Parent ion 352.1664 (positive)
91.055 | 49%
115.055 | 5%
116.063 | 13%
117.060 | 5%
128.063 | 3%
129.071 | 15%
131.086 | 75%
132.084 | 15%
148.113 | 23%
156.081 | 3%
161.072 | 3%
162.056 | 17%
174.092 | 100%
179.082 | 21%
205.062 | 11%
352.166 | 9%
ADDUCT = [M+H]+
CANDIDATE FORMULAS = C13H26F4NO3P (+1.4 ppm), C18H26NO4P (-2.3 ppm), C20H21N3O3 (+2.4 ppm), C15H21F4N3O2 (+6.1 ppm); 51 CHNOPSFCl formulas within 10 ppm
FORMULA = C20H21N3O3
DIAGNOSTIC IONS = 91.055 = benzyl/tropylium
SMILES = CC1c2ccccc2CCN1C(=O)NCCn1c(=O)oc2ccccc21
INSTRUMENT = Bruker timsTOF Pro 2
COLLISION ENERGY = 20/40/60 eV combined
CCS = 187.0
